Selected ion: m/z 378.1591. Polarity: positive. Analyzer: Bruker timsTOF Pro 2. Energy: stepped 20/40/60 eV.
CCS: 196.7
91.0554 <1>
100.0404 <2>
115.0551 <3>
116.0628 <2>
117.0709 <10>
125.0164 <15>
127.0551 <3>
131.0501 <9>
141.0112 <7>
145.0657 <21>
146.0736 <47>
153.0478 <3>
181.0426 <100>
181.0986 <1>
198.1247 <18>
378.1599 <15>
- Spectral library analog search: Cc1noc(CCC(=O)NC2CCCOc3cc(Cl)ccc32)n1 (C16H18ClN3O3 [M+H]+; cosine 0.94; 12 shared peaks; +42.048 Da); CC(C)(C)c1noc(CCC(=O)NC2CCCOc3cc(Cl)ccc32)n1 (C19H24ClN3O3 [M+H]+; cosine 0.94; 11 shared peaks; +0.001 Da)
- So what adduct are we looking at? [M+H]+
- Molecular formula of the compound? C19H24ClN3O3
- Product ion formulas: 198.1247 C9H16N3O2+; 181.0426 C10H10ClO+; 145.0657 C10H9O+
- Structural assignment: CC(C)(C)c1noc(CCC(=O)NC2CCCOc3c(Cl)cccc32)n1
